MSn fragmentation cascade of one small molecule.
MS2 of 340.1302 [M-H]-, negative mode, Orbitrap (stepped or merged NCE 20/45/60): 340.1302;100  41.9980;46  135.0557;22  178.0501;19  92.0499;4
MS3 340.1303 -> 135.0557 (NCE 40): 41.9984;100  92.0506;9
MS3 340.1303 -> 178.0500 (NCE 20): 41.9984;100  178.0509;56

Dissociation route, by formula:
C18H18N3O4- -(C11H11NO3)-> C7H7N2O-
C18H18N3O4- -(C9H10N2O)-> C9H8NO3-
Proposed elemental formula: C18H19N3O4. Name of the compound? N-{2-[(2,3-dihydro-1,4-benzodioxin-6-ylcarbonyl)amino]ethyl}-6-methylpyridine-3-carboxamide. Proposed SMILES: Cc1ccc(C(=O)NCCNC(=O)c2ccc3c(c2)OCCO3)cn1.
